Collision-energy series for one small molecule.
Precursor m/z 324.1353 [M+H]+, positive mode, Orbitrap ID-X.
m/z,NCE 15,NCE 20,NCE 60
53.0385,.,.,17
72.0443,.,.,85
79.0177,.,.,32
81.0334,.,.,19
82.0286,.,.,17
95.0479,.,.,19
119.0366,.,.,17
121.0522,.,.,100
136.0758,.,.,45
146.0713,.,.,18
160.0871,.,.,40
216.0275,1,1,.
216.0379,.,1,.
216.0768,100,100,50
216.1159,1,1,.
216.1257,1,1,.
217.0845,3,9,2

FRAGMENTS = 216.0768 C11H10N3O2+; 160.0871 C9H10N3+; 146.0713 C8H8N3+; 95.0479 C4H5N3+; 81.0334 C5H5O+; 79.0177 C5H3O+; 53.0385 C4H5+
FORMULA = C18H17N3O3
SMILES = Cc1ccccc1OCc1ccc(-c2nc(C#N)c(N(C)C)o2)o1
